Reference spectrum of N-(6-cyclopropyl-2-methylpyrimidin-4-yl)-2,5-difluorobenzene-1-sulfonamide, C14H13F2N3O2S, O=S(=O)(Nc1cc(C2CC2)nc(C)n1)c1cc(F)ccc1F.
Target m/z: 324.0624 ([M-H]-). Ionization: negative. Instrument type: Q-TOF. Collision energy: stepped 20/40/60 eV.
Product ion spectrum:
high [30-100%]: 148.0882 / 324.0629. mid [5-30%]: 132.0570 / 149.0522 / 173.0525 / 199.0681 / 240.0945 / 260.1016 / 304.0567. low [0-5%]: 107.0617 / 128.0321 / 198.0599.
